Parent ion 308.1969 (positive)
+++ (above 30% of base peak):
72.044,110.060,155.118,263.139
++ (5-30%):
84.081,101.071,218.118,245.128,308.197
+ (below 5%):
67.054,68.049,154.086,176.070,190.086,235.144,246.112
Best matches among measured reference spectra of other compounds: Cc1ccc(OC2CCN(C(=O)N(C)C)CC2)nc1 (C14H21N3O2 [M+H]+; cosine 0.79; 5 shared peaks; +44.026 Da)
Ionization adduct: [M+H]+
Which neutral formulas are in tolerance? C16H25N3O3 (+0.1 ppm), C14H27F2N3S (+0.8 ppm), C11H26ClN7O (+2.9 ppm); 6 CHNOPSFCl formulas within 5 ppm
Top-ranked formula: C16H25N3O3
Ion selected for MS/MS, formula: C16H26N3O3+
Identify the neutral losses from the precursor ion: C2H7N (dimethylamine or ethylamine) to 263.139
Any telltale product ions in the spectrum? 84.081 = tetrahydropyridinium (piperidine type)
What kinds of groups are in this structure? methoxy, aniline nitrogen, urea, benzene ring, piperidine
Give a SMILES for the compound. COc1cc(NC2CCCN(C(=O)N(C)C)C2)cc(OC)c1
Instrument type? Orbitrap ID-X
Which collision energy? NCE 30
